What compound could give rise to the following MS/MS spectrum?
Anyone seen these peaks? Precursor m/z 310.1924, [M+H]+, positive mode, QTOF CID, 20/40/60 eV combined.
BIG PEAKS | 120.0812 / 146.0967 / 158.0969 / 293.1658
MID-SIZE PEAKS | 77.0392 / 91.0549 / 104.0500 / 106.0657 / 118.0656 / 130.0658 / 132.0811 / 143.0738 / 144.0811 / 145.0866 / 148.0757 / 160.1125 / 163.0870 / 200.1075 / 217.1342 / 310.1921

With [M+H]+ as the ion type, we get M = 310.1924 - 1.0073 = 309.1851.
Exam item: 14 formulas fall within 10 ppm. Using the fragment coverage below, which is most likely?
C16H24FN3O2 -0.4 ppm, 92%
C17H28NO2P -2.1 ppm, 60%
C19H23N3O +3.3 ppm, 99%
C9H21F2N9O +4.6 ppm, 63%
C16H27N3OS -7.6 ppm, 67%
Note: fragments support C19H23N3O best. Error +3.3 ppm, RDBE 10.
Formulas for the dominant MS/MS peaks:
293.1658 C19H21N2O+, loss of ammonia (H3N)
200.1075 C13H14NO+, loss of C6H10N2
158.0969 C11H12N+, loss of C8H12N2O
146.0967 C10H12N+, loss of C9H12N2O
120.0812 C8H10N+, loss of C11H14N2O
Structure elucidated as Cc1ccc(NCC2CCN(c3ccccc3)C2)cc1C(N)=O; its formula is C19H23N3O.
